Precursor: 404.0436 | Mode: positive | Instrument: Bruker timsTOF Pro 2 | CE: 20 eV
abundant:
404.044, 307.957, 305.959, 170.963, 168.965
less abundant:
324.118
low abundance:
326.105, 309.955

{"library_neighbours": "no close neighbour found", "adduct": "[M+H]+", "formula": "C18H18BrN3OS", "fragments": "324.118 C18H18N3OS+; 305.959 C13H9BrNOS+; 168.965 C7H6Br+", "neutral_losses": "BrH (hydrogen bromide) to 324.118", "smiles": "CC(C)(C#N)CNC(=O)c1cccnc1SCc1ccc(Br)cc1"}
